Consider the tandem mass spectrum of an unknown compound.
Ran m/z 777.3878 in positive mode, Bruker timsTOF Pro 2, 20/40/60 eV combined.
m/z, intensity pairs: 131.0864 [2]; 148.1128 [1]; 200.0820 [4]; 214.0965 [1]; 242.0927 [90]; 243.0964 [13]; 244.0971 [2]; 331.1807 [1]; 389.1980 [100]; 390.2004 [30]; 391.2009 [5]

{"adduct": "[2M+H]+", "formula": "C23H24N4O2", "smiles": "Cc1nc(-c2cccnc2)[nH]c(=O)c1CCC(=O)NC1(C)Cc2ccccc2C1"}
